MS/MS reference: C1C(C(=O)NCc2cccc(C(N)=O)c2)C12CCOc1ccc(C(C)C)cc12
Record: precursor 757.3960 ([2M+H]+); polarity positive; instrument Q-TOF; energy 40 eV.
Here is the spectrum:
151.0877 ... 6 "C8H11N2O+",
187.0767 ... 10 "C12H11O2+",
229.1225 ... 9 "C15H17O2+",
320.1293 ... 6 "C20H18NO3+",
337.1561 ... 3 "C20H21N2O3+",
362.1761 ... 100 "C23H24NO3+",
379.2020 ... 42 "C23H27N2O3+"
CCS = 267.5
